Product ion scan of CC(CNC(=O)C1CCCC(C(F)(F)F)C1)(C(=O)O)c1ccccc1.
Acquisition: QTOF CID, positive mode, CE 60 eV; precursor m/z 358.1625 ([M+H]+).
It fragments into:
* 65.020=0.04 C2H3F2+
* 67.055=0.05 C5H7+
* 77.020=0.05 C3H3F2+
* 79.054=0.06 C6H7+
* 81.070=0.03 C6H9+
* 83.029=0.03 C5H4F+
* 85.045=0.07 C5H6F+
* 91.054=0.43 C7H7+
* 95.029=0.08
* 103.036=0.10 C5H5F2+
* 105.070=0.07 C8H9+
* 109.045=0.50 C7H6F+
* 111.061=1.00 C7H8F+
* 115.054=0.39 C9H7+
* 117.070=0.74 C9H9+
* 119.074=0.07
* 123.042=0.06 C5H6F3+
* 131.067=0.85 C7H9F2+
* 134.097=0.62 C9H12N+
* 151.073=0.06 C7H10F3+
CCS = 176.8
